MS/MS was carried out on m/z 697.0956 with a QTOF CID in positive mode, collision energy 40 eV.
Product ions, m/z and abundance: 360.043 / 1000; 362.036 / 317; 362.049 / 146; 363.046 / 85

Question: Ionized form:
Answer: [2M+Na]+
Question: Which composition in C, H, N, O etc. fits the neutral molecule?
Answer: C16H16ClNO3S
Question: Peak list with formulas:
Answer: 360.043 C16H16ClNNaO3S+
